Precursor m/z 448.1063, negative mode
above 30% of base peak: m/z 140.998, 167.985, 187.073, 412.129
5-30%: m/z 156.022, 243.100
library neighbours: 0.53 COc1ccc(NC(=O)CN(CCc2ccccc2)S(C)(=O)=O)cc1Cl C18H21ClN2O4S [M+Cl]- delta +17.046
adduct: [M+Cl]-
neutral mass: 413.1367
formula: C19H20ClN7O2
precursor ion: C19H20Cl2N7O2-
neutral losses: ClH (hydrogen chloride) to 412.129
smiles: COc1ccc(Cl)cc1NC(=O)C1CCCN(c2cc(-n3cncn3)ncn2)C1
instrument: Orbitrap ID-X, MSn scans merged into one pseudo-MS2
collision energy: NCE 15/20/40/60 merged
